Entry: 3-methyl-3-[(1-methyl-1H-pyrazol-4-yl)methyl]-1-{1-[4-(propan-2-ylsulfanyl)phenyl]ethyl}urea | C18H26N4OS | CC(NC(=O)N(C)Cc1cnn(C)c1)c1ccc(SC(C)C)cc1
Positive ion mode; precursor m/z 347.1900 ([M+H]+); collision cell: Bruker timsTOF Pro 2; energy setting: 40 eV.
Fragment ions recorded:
<pre>
83.061 ... 5
95.062 ... 21
103.055 ... 4
104.063 ... 8
109.012 ... 3
123.027 ... 4
126.103 ... 3
135.028 ... 13
137.043 ... 100
165.073 ... 3
179.090 ... 30
</pre>
